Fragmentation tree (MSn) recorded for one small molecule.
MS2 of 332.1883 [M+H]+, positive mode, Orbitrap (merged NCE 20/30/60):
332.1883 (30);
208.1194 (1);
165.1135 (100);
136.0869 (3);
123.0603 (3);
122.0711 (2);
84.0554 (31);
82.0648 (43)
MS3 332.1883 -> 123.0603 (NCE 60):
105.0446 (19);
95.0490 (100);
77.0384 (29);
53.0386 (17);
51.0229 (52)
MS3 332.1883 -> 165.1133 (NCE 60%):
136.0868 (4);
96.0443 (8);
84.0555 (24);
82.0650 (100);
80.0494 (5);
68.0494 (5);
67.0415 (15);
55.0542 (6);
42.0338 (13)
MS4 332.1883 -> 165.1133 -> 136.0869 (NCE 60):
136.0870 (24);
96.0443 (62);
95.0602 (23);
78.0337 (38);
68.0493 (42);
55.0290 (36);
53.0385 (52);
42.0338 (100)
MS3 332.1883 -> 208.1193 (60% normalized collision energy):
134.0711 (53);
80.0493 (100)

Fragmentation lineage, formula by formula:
C17H23FN5O+ -(C9H15N5O)-> C8H8F+
C17H23FN5O+ -(C9H10FNO)-> C8H13N4+ -(CH3N)-> C7H10N3+
C17H23FN5O+ -(C8H9F)-> C9H14N5O+
Formula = C17H22FN5O
Smiles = Cc1nc(C2CCN(CC(=O)NCc3ccc(C)c(F)c3)C2)n[nH]1
